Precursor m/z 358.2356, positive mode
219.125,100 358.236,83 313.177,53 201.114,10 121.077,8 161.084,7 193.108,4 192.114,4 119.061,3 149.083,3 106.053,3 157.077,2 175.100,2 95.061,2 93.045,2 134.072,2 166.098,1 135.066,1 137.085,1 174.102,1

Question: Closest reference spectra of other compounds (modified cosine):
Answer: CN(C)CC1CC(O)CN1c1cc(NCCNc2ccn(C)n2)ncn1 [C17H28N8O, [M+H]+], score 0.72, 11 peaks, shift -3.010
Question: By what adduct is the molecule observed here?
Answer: [M+H]+
Question: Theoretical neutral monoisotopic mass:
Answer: 357.2277
Question: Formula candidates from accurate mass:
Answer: C18H27N7O (+1.7 ppm), C17H31F4NO2 (-2.2 ppm), C13H27F4N7 (+5.4 ppm); 26 CHNOPSFCl formulas within 10 ppm
Question: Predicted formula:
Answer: C18H27N7O
Question: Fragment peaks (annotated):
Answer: 313.177 C16H21N6O+; 219.125 C11H15N4O+; 201.114 C11H13N4+; 193.108 C9H13N4O+; 192.114 C10H14N3O+; 161.084 C8H9N4+; 121.077 C7H9N2+; 119.061 C7H7N2+
Question: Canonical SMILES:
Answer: OC1CC(CN(C)C)N(c2cc(NC3CC(c4ncc[nH]4)C3)ncn2)C1
Question: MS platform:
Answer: Bruker timsTOF Pro 2
Question: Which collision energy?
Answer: stepped 20/40/60 eV
Question: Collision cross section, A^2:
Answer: 193.5
